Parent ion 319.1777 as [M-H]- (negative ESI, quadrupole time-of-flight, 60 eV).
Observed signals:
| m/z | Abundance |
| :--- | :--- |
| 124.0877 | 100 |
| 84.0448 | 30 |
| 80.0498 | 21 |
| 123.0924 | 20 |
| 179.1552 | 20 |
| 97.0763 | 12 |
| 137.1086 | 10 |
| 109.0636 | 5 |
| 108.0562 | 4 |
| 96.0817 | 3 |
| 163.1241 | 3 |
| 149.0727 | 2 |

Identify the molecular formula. C16H24N4O3. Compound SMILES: C1C(C(=O)O)CC(NC(=O)C2CC2)C1n1cc(C(C)(C)C)nn1.
